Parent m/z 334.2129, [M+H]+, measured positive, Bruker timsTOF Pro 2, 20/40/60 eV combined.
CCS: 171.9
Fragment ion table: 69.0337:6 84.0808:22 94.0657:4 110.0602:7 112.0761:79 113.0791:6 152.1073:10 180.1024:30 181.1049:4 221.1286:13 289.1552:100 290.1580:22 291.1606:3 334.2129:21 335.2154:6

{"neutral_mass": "333.2052", "precursor_ion": "C18H28N3O3+", "neutral_losses": "C2H7N (dimethylamine or ethylamine) to 289.1552", "diagnostic_ions": "84.0808 = tetrahydropyridinium (piperidine type)", "formula": "C18H27N3O3", "groups": "amide, tertiary amine, piperidine, furan", "smiles": "CN(C)C(CNC(=O)C1CCN(C(=O)C2CC2)CC1)c1ccco1"}
